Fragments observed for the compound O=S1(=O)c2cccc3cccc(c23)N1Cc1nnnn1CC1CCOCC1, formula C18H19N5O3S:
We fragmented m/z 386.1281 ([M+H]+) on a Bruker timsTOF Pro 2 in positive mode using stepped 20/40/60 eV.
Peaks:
| m/z | rel. int. |
|---|---|
| 99.0808 | 100 |
| 218.0275 | 58 |
| 386.1282 | 58 |
| 127.0544 | 37 |
| 154.0654 | 30 |
| 288.0554 | 16 |
| 173.0299 | 12 |
| 81.0705 | 11 |
| 167.0733 | 8 |
| 224.0938 | 5 |
| 142.0651 | 5 |
| 79.0549 | 5 |
| 140.0502 | 5 |
| 168.0721 | 4 |
| 155.0644 | 4 |
| 206.0274 | 3 |
Ion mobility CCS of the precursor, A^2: 188.4
